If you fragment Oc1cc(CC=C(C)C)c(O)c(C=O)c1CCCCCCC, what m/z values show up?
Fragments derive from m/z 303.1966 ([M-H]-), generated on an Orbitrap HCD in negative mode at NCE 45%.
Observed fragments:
121.0296 | 0.16 <C7H5O2->; 125.0245 | 0.09; 135.0452 | 0.11 <C8H7O2->; 149.0245 | 0.28 <C8H5O3->; 163.0401 | 0.22 <C9H7O3->; 175.0400 | 0.02 <C10H7O3->; 176.0841 | 0.07 <C11H12O2->; 189.0555 | 0.03 <C11H9O3->; 204.0786 | 1.00 <C12H12O3->; 218.0939 | 0.06 <C13H14O3->; 219.1384 | 0.29 <C14H19O2->; 220.1461 | 0.04 <C14H20O2->; 248.1406 | 0.02 <C15H20O3->; 274.1926 | 0.05 <C18H26O2->; 275.2003 | 0.32 <C18H27O2->; 303.1949 | 0.03 <C19H27O3->
